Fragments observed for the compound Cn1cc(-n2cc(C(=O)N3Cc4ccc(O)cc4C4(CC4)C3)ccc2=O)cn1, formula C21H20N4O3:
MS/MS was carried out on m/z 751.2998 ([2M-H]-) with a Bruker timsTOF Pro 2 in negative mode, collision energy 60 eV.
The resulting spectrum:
375.145	774
344.105	60
332.142	65
172.077	999
